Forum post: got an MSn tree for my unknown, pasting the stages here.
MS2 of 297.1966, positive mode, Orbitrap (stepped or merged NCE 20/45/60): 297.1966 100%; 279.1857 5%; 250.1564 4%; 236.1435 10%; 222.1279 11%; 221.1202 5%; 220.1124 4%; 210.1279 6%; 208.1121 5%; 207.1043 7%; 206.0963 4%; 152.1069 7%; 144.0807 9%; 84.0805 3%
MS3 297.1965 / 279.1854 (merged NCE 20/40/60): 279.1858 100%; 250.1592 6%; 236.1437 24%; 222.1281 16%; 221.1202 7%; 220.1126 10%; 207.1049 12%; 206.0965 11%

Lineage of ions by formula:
C19H25N2O+, minus H2O gives C19H23N2+
- What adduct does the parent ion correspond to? [M+H]+
- Predicted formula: C19H24N2O
- Which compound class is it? Alkaloids and derivatives > Eburnan-type alkaloids
- NPClassifier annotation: Alkaloids; Tryptophan alkaloids; Aspidosperma type
- Any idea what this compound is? 14-Isoeburnamine
- Output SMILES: C1CCC2(CC)CC(O)n3c4c(c5ccccc53)CCN1C42
- Which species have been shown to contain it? Kopsia arborea, Kopsia officinalis, Leuconotis griffithii, among others
